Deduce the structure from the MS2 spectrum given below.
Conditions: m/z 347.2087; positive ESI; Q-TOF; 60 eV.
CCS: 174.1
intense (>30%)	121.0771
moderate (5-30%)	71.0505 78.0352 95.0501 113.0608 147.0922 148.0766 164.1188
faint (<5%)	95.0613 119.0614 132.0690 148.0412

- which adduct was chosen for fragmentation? [M+H]+
- Provide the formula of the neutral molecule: C18H26N4O3
- Structure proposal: O=C(CC1CCCO1)NCCC(=O)N1CCN(c2ccccn2)CC1
